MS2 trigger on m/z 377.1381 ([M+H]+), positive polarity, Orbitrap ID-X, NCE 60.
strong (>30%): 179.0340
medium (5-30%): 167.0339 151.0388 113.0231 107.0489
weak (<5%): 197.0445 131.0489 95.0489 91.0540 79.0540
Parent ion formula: C23H21O5+. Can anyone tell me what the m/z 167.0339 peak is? C8H7O4+. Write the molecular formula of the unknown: C23H20O5. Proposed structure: COc1cc(O)c(Cc2ccccc2O)c(O)c1C(=O)C=Cc1ccccc1.
